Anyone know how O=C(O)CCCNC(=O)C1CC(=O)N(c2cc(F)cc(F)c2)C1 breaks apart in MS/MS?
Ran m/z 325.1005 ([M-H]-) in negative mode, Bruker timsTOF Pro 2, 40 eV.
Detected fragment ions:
88.020,4 98.025,93 108.025,5 110.025,84 112.077,10 128.032,100 140.072,11.
Collision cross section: 171.4
